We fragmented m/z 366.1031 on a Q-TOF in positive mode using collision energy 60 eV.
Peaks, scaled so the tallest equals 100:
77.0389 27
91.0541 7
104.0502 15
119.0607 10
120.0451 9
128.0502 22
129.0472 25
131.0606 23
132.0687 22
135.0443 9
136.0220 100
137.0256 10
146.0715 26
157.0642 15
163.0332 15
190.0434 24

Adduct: [M+H]+
Formula: C18H15N5O2S
Groups: methoxy; thioether; benzene ring
Smiles: COc1ccccc1-c1noc(CSc2nncn2-c2ccccc2)n1
